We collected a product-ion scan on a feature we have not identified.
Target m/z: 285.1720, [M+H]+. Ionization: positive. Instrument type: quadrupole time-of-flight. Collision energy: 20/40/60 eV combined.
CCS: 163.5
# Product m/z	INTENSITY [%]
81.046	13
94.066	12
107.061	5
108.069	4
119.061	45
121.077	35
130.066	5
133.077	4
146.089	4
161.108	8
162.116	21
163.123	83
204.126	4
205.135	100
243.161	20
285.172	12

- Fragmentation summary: 205.135 C12H17N2O+, 163.123 C10H15N2+, 162.116 C10H14N2+, 121.077 C7H9N2+, 119.061 C7H7N2+
- Precursor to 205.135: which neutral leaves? C4H4N2
- Proposed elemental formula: C16H20N4O
- Which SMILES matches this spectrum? CC(=O)N1CC(C)CN(Cc2cc[nH]n2)c2ccccc21
- What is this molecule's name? 1-{3-methyl-5-[(1H-pyrazol-3-yl)methyl]-2,3,4,5-tetrahydro-1H-1,5-benzodiazepin-1-yl}ethan-1-one
